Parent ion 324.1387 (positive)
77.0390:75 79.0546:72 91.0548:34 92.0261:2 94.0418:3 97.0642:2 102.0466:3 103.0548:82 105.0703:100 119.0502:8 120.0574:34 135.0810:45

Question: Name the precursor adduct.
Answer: [M+H]+
Question: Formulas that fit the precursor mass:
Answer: C12H19F6NO2 (-1.8 ppm), C15H21N3O3S (+3.3 ppm), C11H21N3O8 (-4.5 ppm); 41 CHNOPSFCl formulas within 10 ppm
Question: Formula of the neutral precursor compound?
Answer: C15H21N3O3S
Question: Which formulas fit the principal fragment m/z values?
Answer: 135.0810 C9H11O+, 119.0502 C8H7O+, 105.0703 C8H9+, 103.0548 C8H7+, 102.0466 C8H6+, 91.0548 C7H7+, 79.0546 C6H7+, 77.0390 C6H5+
Question: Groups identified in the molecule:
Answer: sulfone; methoxy; benzene ring
Question: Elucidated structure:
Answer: COc1ccc(CCS(=O)(=O)c2nnc(C)n2C(C)C)cc1
Question: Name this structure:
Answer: 3-[2-(4-methoxyphenyl)ethanesulfonyl]-5-methyl-4-(propan-2-yl)-4H-1,2,4-triazole
Question: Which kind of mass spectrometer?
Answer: Bruker timsTOF Pro 2
Question: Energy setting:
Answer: 60 eV
Question: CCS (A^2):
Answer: 166.2
